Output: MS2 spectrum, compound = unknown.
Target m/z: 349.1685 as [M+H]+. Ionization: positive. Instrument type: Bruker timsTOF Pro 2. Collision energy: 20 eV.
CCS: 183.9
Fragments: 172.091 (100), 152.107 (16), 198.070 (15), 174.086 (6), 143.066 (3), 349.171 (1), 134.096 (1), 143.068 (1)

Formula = C17H24N4O2S
Smiles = CC(C)(C)c1nnc(CNC(=O)NC(CO)Cc2ccccc2)s1
